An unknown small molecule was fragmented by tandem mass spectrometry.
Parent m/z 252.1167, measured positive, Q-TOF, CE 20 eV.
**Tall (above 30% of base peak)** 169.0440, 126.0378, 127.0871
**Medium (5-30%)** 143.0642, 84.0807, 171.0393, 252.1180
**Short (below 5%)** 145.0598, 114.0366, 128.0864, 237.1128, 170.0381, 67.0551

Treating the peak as [M+H-H2O]+ leaves a neutral of 252.1167 + 17.0033 = 269.1200 Da.
Got 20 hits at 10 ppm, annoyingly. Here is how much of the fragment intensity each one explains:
C12H19N3O2S +0.7 ppm, 87%
C11H21ClFNO3 +2.2 ppm, 36%
C9H20FN3O3S -3.5 ppm, 51%
C9H17F2N3O4 +4.7 ppm, 23%
C10H24NO3PS -5.4 ppm, 23%
C12H19N3O2S was retained as the molecular formula: +0.7 ppm, RDBE 5, best fragment agreement.
Main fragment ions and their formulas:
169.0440 C7H9N2OS+, loss of C5H9N
143.0642 C6H11N2S+, loss of C6H7NO
127.0871 C6H11N2O+, loss of C6H7NS
126.0378 C6H8NS+, loss of C6H10N2O
84.0807 C5H10N+, loss of C7H8N2OS
Fragment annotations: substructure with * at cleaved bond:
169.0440 *C(=O)NCCc1ncc(C)s1
143.0642 *NCCc1ncc(C)s1
127.0871 *NC(=O)NCC(*)C1CC1
126.0378 *CCc1ncc(C)s1
Identified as Cc1cnc(CCNC(=O)NCC(O)C2CC2)s1 (molecular formula C12H19N3O2S).
